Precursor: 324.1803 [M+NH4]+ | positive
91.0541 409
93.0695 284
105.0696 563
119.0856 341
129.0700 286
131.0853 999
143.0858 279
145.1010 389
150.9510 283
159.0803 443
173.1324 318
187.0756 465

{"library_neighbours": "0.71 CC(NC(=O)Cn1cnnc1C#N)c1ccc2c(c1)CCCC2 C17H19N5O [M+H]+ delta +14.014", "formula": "C17H22O5", "np_class": "Terpenoids; Sesquiterpenoids; Eudesmane sesquiterpenoids", "smiles": "C=C1CCC(OC(C)=O)C2(C)CC3(O)OC(=O)C(C)=C3CC12", "name": "(9a-hydroxy-3,8a-dimethyl-5-methylidene-2-oxo-4,4a,6,7,8,9-hexahydrobenzo[f][1]benzofuran-8-yl) acetate", "main_family": "Apiaceae", "instrument": "Orbitrap ID-X", "collision_energy": "60% (normalized)"}
